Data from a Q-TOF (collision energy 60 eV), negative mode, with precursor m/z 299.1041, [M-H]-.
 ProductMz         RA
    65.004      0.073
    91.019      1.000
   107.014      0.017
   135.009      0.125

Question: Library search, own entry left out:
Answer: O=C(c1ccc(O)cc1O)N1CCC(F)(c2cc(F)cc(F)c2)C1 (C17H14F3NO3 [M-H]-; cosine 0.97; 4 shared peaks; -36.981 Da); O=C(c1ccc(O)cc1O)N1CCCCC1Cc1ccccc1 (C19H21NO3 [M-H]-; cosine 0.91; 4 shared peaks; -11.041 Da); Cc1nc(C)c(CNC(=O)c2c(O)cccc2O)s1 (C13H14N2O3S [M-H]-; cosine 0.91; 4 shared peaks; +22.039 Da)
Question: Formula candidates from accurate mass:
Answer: C16H16N2O4 (+1.2 ppm), C15H21ClO4 (-4.9 ppm), C14H21FN2S2 (-5.5 ppm); 42 CHNOPSFCl formulas within 10 ppm
Question: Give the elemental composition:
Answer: C16H16N2O4
Question: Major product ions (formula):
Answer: 135.009 C7H3O3-, 91.019 C6H3O-
Question: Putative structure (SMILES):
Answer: CCNC(=O)c1cccc(NC(=O)c2c(O)cccc2O)c1
